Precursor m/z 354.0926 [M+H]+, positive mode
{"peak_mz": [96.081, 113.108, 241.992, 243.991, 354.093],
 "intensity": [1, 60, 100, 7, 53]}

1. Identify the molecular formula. C14H20BrN5O
2. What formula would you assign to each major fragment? 241.992 C8H9BrN3O+, 113.108 C6H13N2+
3. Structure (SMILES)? CN(C)c1cc(NC(=O)N2CC3CCC2CN3)ncc1Br
4. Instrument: Bruker timsTOF Pro 2
5. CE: 20 eV
6. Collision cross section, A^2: 179.0
